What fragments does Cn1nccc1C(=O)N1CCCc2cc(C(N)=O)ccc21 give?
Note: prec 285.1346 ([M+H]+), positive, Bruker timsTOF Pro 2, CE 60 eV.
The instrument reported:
[77.039,0.095] (C6H5+)
[91.055,0.057] (C7H7+)
[104.049,0.131] (C7H6N+)
[109.040,1.000] (C5H5N2O+)
[115.055,0.209] (C9H7+)
[116.051,0.075] (C8H6N+)
[117.058,0.216] (C8H7N+)
[119.061,0.085] (C7H7N2+)
[129.046,0.057] (C8H5N2+)
[130.066,0.081] (C9H8N+)
[132.045,0.240] (C8H6NO+)
[132.081,0.095] (C9H10N+)
[140.050,0.068] (C10H6N+)
[142.065,0.082] (C10H8N+)
[147.056,0.083] (C8H7N2O+)
[175.050,0.089] (C9H7N2O2+)
Ion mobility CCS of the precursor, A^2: 170.9
